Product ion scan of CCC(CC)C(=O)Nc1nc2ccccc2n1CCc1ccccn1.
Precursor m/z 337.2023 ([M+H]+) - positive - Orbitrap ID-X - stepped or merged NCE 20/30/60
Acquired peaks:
           MZ Abundance (%)    assignment
-----------------------------------------
     106.0652           100        C7H8N+
     232.1449            56    C13H18N3O+
     134.0715            27       C7H8N3+
      96.0447             5       C5H6NO+
     337.2028             3    C20H25N4O+
      71.0856             3        C5H11+
